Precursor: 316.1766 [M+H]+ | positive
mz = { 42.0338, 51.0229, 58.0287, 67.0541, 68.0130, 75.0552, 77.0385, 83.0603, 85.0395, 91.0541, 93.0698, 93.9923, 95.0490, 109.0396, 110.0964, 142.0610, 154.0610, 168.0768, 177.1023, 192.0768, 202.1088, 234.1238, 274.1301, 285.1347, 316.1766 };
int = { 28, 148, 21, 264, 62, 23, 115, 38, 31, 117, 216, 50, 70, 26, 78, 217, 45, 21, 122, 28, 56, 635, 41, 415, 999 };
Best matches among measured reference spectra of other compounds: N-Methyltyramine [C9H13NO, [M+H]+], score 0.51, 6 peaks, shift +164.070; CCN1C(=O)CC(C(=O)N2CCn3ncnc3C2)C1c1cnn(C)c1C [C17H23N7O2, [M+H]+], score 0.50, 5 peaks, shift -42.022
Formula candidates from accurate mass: C16H21N5O2 (-0.6 ppm), C16H29NOS2 (+0.8 ppm), C11H24F3N5S (-3.6 ppm), C13H27F2NO3S (+4.3 ppm); 12 CHNOPSFCl formulas within 5 ppm
Which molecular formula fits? C16H21N5O2
Single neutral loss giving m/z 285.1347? CH5N
Structural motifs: piperidine; pyrrolidine; pyrazole; pyrimidine
Please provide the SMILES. Cc1cnn(C2CC3CCC(C2)N3c2cc(=O)n(C)c(=O)[nH]2)c1
MS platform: Orbitrap ID-X, MSn scans merged into one pseudo-MS2
Collision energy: merged NCE 20/40/45/60
